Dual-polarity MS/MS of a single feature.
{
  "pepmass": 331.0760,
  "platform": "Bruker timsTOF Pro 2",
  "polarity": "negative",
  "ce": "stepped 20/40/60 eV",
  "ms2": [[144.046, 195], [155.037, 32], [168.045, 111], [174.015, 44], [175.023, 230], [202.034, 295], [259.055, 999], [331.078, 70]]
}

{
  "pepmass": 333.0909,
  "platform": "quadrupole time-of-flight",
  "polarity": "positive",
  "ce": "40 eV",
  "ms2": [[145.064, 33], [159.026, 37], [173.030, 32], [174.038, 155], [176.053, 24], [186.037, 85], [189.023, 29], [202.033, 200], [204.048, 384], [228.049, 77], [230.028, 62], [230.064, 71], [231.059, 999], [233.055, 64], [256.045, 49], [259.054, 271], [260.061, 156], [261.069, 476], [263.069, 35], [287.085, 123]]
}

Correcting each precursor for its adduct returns 332.0833 from 331.0760 as [M-H]-; 332.0836 from 333.0909 as [M+H]+.
Write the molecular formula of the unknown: C16H16N2O4S
Major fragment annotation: from the [M-H]- precursor, 259.055 C13H11N2O2S-; 202.034 C11H8NOS-
What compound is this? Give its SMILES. CNC(=O)c1cnc(C=Cc2cccc(OC(C)C(=O)O)c2)s1
